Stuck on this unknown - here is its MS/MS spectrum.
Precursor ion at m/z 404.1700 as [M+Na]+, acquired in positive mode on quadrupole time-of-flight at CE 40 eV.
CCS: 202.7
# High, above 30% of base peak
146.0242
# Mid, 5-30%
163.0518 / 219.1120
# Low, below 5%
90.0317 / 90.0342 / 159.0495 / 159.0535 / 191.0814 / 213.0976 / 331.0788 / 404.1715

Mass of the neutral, [M+Na]+ basis: 404.1700 - 22.9892 = 381.1808 Da
Of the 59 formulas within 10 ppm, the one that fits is C20H23N5O3 (+1.8 ppm, RDBE 12).
Given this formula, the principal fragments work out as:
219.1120 C12H15N2O2+, loss of C8H8N3NaO
191.0814 C10H11N2O2+, loss of C10H12N3NaO
146.0242 C8H4NO2+, loss of C12H19N4NaO
Product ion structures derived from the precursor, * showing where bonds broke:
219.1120 *C(=O)Nc1ccccc1C(=O)N(CC)CC
146.0242 *C(=O)Nc1ccccc1C(*)=O
The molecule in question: N-[2-(diethylcarbamoyl)phenyl]-5-[(4-methyl-1H-pyrazol-1-yl)methyl]-1,2-oxazole-3-carboxamide (C20H23N5O3), SMILES CCN(CC)C(=O)c1ccccc1NC(=O)c1cc(Cn2cc(C)cn2)on1.
